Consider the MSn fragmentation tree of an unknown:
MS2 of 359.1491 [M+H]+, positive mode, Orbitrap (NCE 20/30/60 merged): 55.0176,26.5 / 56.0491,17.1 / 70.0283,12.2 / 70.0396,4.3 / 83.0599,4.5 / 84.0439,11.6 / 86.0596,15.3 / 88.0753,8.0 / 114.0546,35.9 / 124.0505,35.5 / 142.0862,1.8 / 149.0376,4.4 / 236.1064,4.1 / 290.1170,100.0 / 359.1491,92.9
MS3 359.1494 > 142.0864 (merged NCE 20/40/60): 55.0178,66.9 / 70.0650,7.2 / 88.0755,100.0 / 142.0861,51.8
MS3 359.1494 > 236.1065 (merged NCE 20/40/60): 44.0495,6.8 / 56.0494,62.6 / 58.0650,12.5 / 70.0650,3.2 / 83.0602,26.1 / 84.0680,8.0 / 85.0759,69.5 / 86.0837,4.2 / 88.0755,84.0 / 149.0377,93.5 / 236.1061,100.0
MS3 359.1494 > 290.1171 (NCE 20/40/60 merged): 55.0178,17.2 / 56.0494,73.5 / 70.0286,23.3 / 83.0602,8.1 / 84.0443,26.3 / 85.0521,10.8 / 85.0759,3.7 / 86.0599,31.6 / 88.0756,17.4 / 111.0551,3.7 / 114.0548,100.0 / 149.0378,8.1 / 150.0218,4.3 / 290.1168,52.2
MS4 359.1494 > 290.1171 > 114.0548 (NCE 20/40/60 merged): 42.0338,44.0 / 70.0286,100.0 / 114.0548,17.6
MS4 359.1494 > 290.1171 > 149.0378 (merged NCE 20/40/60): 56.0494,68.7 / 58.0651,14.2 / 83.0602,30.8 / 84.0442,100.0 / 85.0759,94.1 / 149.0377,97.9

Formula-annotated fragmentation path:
C13H23N6O4S+ -(C5H5N3O)-> C8H18N3O3S+
C13H23N6O4S+ -(C2H3N3)-> C11H20N3O4S+ -(C7H11NO2)-> C4H9N2O2S+
Empirical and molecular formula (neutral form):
C13H22N6O4S
Structural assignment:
O=C(CCn1cncn1)N1CCN(S(=O)(=O)N2CCOCC2)CC1
